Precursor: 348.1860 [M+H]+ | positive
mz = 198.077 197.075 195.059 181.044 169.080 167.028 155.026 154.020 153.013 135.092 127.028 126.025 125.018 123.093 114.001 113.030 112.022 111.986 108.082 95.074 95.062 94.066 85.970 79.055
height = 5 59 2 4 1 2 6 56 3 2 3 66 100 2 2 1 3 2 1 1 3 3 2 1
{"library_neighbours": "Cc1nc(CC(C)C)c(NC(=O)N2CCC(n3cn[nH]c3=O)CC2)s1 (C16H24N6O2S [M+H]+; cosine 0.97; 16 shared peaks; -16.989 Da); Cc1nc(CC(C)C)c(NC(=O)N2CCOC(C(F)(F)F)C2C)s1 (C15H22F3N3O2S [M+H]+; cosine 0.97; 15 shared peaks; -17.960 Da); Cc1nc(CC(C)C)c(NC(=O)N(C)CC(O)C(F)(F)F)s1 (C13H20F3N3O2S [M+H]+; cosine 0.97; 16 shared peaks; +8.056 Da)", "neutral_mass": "347.1780", "formula": "C17H25N5OS", "precursor_ion": "C17H26N5OS+", "rdbe": "8", "smiles": "Cc1nc(CC(C)C)c(NC(=O)N2CCC(c3cnn(C)c3)C2)s1", "instrument": "Bruker timsTOF Pro 2", "collision_energy": "60 eV", "ccs": "191.6"}
